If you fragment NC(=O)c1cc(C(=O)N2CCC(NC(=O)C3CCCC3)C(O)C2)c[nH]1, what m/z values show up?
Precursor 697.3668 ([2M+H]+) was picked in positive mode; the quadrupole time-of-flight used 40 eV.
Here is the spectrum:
MINOR (<5%): 218.0911 | INTERMEDIATE (5-30%): 253.1296; 150.0937; 137.0351; 82.0653 | DOMINANT (>30%): 349.1876; 213.1608; 195.1499
